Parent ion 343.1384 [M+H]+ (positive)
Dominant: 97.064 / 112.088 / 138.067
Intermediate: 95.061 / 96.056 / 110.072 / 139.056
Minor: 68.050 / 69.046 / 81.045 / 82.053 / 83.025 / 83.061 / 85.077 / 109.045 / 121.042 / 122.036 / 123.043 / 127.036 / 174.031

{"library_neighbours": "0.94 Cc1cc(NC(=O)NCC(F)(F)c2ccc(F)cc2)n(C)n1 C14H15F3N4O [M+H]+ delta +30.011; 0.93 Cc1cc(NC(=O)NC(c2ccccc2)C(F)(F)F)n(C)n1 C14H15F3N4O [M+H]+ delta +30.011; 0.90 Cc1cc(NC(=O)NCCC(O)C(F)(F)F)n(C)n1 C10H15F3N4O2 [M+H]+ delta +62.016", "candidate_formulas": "C15H17F3N4O2 (+2.2 ppm), C13H14N10O2 (+2.9 ppm), C11H24Cl2N6O2 (-7.8 ppm); 68 CHNOPSFCl formulas within 10 ppm", "formula": "C15H17F3N4O2", "smiles": "C(F)(F)C(NC(=O)Nc1cc(C)nn1C)c1ccc(OC)c(F)c1", "instrument": "Bruker timsTOF Pro 2", "collision_energy": "60 eV", "ccs": "181.9"}
